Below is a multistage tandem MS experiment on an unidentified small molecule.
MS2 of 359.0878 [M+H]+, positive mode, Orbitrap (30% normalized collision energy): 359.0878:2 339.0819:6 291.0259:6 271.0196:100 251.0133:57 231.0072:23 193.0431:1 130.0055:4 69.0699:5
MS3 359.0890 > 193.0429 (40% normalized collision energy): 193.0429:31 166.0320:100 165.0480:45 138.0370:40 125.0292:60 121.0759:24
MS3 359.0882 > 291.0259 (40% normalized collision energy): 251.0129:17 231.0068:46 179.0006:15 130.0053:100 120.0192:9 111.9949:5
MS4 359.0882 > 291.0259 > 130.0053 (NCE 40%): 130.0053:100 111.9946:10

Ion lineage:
C15H15ClF3N4O+ -(C5H8)-> C10H7ClF3N4O+
What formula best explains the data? C15H14ClF3N4O
Connectivity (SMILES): O=C(NC1CCCC1)c1cnn(-c2ncccc2Cl)c1C(F)(F)F
